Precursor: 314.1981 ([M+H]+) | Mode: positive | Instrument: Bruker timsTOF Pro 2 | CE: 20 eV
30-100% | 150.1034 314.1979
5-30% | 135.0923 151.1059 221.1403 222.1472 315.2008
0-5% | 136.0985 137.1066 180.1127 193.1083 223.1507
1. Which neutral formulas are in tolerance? C17H23N5O (+1.8 ppm), C14H24FN5O2 (-1.9 ppm), C9H27N7O3S (+3.9 ppm), C12H29FN3O3P (-7.1 ppm), C10H28N5O4P (+9.4 ppm); 17 CHNOPSFCl formulas within 10 ppm
2. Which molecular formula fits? C17H23N5O
3. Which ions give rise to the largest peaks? 222.1472 C11H18N4O+, 221.1403 C11H17N4O+, 150.1034 C8H12N3+, 135.0923 C8H11N2+
4. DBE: 9
5. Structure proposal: C1CC(N(CC)Cc2ccccn2)C(=O)N(c2cnn(C)c2)C1
